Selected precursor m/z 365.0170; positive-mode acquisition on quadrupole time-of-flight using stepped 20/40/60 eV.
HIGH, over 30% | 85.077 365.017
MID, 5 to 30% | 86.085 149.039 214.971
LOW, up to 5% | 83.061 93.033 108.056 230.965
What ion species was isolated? [M+H]+. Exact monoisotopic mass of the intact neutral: 364.0092. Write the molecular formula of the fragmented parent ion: C12H18BrN2O4S+. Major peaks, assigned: 214.971 C8H8BrO2+; 86.085 C4H10N2+; 85.077 C4H9N2+. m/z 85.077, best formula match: C4H9N2+. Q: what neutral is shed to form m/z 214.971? C4H10N2O2S. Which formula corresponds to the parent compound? C12H17BrN2O4S. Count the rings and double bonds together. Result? 5. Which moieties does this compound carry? methoxy; secondary amine; sulfonamide; benzene ring; piperazine; aryl bromide. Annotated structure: O(C)c1cc(S(=O)(=O)N2CCNCC2)c(Br)cc1OC.
